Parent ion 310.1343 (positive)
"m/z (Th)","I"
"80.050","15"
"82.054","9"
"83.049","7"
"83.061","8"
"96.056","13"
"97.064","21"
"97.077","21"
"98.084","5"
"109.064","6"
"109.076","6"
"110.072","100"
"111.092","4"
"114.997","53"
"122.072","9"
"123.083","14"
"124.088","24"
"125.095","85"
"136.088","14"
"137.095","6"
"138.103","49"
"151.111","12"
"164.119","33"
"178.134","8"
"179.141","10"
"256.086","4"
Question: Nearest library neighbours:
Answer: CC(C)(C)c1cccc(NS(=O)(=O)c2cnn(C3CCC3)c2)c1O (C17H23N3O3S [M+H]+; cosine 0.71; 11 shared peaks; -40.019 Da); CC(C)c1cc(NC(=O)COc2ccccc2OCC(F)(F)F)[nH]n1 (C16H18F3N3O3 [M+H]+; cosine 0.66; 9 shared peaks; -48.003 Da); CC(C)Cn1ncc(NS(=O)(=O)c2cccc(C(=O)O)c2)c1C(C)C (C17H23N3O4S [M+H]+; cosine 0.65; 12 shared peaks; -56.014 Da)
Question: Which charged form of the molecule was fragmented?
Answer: [M+H]+
Question: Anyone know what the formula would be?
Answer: C13H19N5O2S
Question: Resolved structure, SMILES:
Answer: CC(C)c1n[nH]cc1NS(=O)(=O)c1ccnn1C1CCC1
Question: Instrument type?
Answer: Bruker timsTOF Pro 2
Question: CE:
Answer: 40 eV
Question: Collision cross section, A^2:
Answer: 169.7
